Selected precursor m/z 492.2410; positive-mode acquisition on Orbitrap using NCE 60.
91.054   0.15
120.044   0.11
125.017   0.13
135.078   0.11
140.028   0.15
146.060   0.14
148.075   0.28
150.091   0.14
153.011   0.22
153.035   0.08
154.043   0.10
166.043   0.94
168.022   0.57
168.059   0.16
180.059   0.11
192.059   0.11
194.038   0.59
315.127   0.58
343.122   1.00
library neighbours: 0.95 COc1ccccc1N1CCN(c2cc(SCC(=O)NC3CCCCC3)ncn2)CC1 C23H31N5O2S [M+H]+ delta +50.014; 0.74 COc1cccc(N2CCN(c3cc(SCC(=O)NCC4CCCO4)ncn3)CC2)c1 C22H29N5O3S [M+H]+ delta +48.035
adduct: [M+H]+
candidate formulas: C19H32ClF2N9O2 (+0.3 ppm), C16H33ClF3N9O3 (-2.0 ppm), C20H42ClNO8S (+3.6 ppm), C27H33N5O2S (-3.6 ppm), C16H32F3N7O7 (+4.5 ppm); 98 CHNOPSFCl formulas within 5 ppm
formula: C27H33N5O2S
precursor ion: C27H34N5O2S+
fragments: 343.122 C17H19N4O2S+; 315.127 C16H19N4OS+; 194.038 C8H8N3OS+; 168.022 C6H6N3OS+; 166.043 C7H8N3S+
smiles: C1CN(c2ccccc2OC)CCN1c1cc(SCC(=O)NC(C)CCc2ccccc2)ncn1
name: 2-({6-[4-(2-METHOXYPHENYL)PIPERAZIN-1-YL]PYRIMIDIN-4-YL}SULFANYL)-N-(4-PHENYLBUTAN-2-YL)ACETAMIDE
